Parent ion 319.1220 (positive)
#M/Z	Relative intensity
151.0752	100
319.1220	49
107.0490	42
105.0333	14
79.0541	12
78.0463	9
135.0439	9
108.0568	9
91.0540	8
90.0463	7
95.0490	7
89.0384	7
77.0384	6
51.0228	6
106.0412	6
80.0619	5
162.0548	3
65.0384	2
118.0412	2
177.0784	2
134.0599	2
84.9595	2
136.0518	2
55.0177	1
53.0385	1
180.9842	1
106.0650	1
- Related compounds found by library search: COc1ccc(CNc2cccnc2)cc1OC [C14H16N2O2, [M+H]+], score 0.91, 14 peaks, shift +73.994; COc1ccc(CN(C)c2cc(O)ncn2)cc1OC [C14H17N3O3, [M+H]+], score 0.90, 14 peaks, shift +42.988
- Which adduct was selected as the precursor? [M+H]+
- What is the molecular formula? C15H18N4O2S
- Major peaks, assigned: 151.0752 C9H11O2+; 135.0439 C8H7O2+; 108.0568 C7H8O+; 107.0490 C7H7O+; 105.0333 C7H5O+; 91.0540 C7H7+; 79.0541 C6H7+; 78.0463 C6H6+
- Loss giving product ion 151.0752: C6H8N4S
- Functional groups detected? methoxy, benzene ring
- Predicted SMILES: COc1ccc(Cc2nn3c(C(C)C)nnc3s2)cc1OC
- Can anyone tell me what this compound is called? 6-(3,4-dimethoxybenzyl)-3-isopropyl[1,2,4]triazolo[3,4-b][1,3,4]thiadiazole
- MS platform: Orbitrap ID-X, MSn scans merged into one pseudo-MS2
- Collision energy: stepped or merged NCE 20/40/45/60
